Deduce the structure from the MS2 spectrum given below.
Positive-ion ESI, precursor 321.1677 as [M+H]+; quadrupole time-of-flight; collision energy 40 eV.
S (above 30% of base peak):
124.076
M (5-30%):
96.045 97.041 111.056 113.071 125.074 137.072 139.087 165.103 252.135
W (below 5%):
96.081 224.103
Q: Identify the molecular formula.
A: C14H20N6O3
Q: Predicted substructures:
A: amide, alcohol, pyrrolidine, pyrazole
Q: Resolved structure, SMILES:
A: CCn1cc(OC2CN(C(=O)CCn3ccnn3)CC2O)cn1
Q: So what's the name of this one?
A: 1-[(3R,4R)-3-[(1-ethyl-1H-pyrazol-4-yl)oxy]-4-hydroxypyrrolidin-1-yl]-3-(1H-1,2,3-triazol-1-yl)propan-1-one
